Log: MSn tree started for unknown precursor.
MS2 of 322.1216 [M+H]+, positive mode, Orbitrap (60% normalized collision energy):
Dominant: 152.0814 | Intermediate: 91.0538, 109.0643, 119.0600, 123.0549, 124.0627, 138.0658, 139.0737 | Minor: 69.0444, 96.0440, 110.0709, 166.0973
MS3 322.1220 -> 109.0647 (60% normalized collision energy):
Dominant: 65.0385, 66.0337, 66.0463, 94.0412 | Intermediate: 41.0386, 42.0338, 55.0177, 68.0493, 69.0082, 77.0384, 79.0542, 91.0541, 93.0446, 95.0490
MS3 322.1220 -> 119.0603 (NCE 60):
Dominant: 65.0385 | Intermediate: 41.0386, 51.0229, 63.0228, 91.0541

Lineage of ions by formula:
C15H20N3O3S+ -(C8H13NO3S)-> C7H7N2+
Question: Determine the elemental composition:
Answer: C15H19N3O3S
Question: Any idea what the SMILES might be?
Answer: CCN(c1nc(C)cc(OC)n1)S(=O)(=O)c1ccc(C)cc1
